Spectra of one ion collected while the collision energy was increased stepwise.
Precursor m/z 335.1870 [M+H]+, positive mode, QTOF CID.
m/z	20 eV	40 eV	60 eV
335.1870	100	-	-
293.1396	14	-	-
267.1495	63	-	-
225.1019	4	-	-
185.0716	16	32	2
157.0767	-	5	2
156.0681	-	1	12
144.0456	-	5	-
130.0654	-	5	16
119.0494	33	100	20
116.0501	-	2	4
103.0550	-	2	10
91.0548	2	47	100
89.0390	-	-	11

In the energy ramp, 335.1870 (C20H23N4O+) starts as the base peak and 91.0548 (C7H7+) ends as it.
Fragment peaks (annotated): 293.1396 C17H17N4O+, 267.1495 C17H19N2O+, 185.0716 C11H9N2O+, 156.0681 C10H8N2+, 130.0654 C9H8N+, 119.0494 C8H7O+, 103.0550 C8H7+, 91.0548 C7H7+
Which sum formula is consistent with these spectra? C20H22N4O
Top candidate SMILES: CC(C)N(Cc1ccccn1)C(=O)c1cccc(Cn2ccnc2)c1
